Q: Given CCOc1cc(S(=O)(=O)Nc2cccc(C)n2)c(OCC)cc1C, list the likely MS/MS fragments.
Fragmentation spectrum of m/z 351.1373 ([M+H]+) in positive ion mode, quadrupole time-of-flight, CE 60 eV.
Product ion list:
MAJOR (> 30 %) | 77.0386 [C6H5+]; 91.0543; 108.0685 [C6H8N2+]; 111.0444; 123.0442; 124.0518; 136.0525; 139.0394
CCS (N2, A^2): 183.1
